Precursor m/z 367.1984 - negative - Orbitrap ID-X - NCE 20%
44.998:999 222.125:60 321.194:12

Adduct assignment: [M+HCOO]-. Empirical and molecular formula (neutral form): C16H26N4O3. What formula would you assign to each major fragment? 222.125 C11H16N3O2-. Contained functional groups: amide; urea; piperidine. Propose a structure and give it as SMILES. C1CN(C(=O)NC(C)(C)C)CCC1NC(=O)Cc1cc(C)on1.
